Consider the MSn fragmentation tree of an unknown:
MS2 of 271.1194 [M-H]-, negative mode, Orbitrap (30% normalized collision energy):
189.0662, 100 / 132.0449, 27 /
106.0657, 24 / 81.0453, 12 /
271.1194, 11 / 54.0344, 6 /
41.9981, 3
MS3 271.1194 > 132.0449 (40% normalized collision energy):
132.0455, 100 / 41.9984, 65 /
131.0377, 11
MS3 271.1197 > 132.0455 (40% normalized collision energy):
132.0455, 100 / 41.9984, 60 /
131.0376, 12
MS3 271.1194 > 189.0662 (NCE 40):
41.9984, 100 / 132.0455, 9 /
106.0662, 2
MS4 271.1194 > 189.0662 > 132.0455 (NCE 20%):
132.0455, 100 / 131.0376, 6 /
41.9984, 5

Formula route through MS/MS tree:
C14H15N4O2- -(C6H9N3O)-> C8H6NO-
C14H15N4O2- -(C6H9N3O)-> C8H6NO-
C14H15N4O2- -(C4H6N2)-> C10H9N2O2- -(C2H3NO)-> C8H6NO-
Question: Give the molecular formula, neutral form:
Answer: C14H16N4O2
Question: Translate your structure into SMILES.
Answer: CNC(=O)c1ccc(C)c(NC(=O)c2ccnn2C)c1
